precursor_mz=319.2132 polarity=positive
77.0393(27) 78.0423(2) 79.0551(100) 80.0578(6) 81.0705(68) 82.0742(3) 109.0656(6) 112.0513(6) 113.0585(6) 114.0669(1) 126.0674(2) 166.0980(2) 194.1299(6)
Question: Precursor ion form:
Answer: [M+H]+
Question: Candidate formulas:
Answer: C17H26N4O2 (+1.1 ppm), C15H31N2O3P (-4.1 ppm), C16H31ClN2O2 (-4.7 ppm), C12H26F4N4O (+5.2 ppm); 14 CHNOPSFCl formulas within 10 ppm
Question: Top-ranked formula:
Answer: C17H26N4O2
Question: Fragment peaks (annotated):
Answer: 194.1299 C10H16N3O+; 112.0513 C4H6N3O+; 109.0656 C7H9O+; 81.0705 C6H9+; 79.0551 C6H7+; 77.0393 C6H5+
Question: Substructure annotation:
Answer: amide
Question: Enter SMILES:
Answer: CC(C(=O)NC1CCCCC1Cc1n[nH]c(=O)n1C)=C1CCC1
Question: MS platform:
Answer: Bruker timsTOF Pro 2
Question: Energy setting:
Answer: 60 eV
Question: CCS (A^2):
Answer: 182.4
